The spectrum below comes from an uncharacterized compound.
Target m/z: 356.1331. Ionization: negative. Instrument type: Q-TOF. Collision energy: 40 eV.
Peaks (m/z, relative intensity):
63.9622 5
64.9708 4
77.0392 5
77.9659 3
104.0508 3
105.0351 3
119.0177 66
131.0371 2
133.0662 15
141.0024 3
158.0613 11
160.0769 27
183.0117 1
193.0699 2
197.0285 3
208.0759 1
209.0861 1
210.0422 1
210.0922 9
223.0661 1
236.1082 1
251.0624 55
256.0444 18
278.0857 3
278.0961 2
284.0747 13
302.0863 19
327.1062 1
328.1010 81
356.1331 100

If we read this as [M-H]-, the neutral should be 356.1331 + 1.0073 = 357.1404 Da.
The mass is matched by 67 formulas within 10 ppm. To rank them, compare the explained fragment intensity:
C20H23NO3S +1.4 ppm, 100%
C14H24N5O2PS +4.3 ppm, 94%
C17H21F2NO5 +4.5 ppm, 93%
C21H16FN5 +3.9 ppm, 90%
C10H21F2N7O3S +2.6 ppm, 88%
Most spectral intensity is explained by C20H23NO3S; it sits at +1.4 ppm with RDBE 10.
Annotated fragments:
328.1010 C18H18NO3S-, loss of ethylene (C2H4)
302.0863 C16H16NO3S-, loss of C4H6
256.0444 C14H10NO2S-, loss of C6H12O
251.0624 C12H13NO3S-, loss of C8H9
160.0769 C10H10NO-, loss of C10H12O2S
133.0662 C9H9O-, loss of C11H13NO2S
119.0177 C4H7O2S-, loss of C16H15NO
Structural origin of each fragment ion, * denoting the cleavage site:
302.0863 *S(=O)(=O)NC(c1ccccc1)c1ccc2c(c1)CCCO2
160.0769 *NC(*)c1ccc2c(c1)CCCO2
133.0662 *c1ccc2c(c1)CCCO2
119.0177 *S(=O)(=O)C1(C)CC1
Candidate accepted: CC1(S(=O)(=O)NC(c2ccccc2)c2ccc3c(c2)CCCO3)CC1, C20H23NO3S.
